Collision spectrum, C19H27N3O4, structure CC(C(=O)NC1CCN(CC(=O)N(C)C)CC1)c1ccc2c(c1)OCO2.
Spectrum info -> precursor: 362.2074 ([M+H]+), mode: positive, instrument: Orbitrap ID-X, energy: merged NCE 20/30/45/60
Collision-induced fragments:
+++ [over 30%] | 70.0649,149.0595,289.1549,362.2070
++ [5 to 30%] | 44.0494,58.0649,91.0539,96.0805,113.1071,119.0489,169.1336,246.1128
